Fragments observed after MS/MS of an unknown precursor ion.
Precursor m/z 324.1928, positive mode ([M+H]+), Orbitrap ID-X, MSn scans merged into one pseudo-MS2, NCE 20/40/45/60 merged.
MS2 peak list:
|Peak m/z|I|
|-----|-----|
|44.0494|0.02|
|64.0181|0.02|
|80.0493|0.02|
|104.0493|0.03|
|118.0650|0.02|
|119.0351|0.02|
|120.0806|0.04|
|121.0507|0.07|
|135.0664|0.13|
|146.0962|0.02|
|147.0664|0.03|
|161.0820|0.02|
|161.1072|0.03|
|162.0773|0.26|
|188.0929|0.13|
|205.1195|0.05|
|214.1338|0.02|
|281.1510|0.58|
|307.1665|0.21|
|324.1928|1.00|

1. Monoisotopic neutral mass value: 323.1858
2. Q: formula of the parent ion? C17H22N7+
3. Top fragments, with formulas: 307.1665 C17H19N6+; 281.1510 C15H17N6+; 205.1195 C9H13N6+; 188.0929 C9H10N5+; 162.0773 C7H8N5+; 135.0664 C6H7N4+; 121.0507 C5H5N4+; 120.0806 C8H10N+
4. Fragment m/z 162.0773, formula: C7H8N5+
5. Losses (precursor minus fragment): H3N (ammonia) to 307.1665
6. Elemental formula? C17H21N7
7. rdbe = 11
8. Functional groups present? primary amine; aniline nitrogen; benzene ring; piperazine; pyrazole; pyrimidine
9. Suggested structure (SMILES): NCCn1ncc2c(N3CCN(c4ccccc4)CC3)ncnc21
